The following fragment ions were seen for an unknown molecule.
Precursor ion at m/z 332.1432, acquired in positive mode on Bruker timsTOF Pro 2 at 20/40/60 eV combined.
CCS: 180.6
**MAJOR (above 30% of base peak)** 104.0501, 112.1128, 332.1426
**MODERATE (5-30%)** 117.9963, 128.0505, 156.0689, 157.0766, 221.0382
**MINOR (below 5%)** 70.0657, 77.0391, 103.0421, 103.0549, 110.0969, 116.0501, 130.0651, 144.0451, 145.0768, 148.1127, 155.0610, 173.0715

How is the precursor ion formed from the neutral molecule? [M+H]+
Formula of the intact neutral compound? C17H21N3O2S
Proposed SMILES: N1(S(=O)(=O)c2cnc(-c3ccccc3)nc2)CCC(C)CC1C
